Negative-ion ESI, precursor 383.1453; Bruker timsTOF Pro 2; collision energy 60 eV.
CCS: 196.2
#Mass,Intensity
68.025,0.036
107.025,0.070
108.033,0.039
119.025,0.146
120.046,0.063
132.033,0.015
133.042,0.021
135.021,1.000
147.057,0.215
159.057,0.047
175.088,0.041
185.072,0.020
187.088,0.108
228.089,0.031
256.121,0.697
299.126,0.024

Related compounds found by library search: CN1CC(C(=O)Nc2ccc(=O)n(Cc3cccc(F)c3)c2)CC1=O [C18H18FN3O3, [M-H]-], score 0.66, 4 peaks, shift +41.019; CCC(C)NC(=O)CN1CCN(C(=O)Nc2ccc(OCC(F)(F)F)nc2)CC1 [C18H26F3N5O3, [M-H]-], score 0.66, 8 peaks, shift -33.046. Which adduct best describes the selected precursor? [M-H]-. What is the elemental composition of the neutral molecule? C16H19F3N6O2. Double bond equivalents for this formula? 9. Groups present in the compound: urea; pyridine; piperidine; trifluoromethyl. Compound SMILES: O=C(Nc1ccc(OCC(F)(F)F)nc1)N1CCC(Cn2cncn2)CC1.
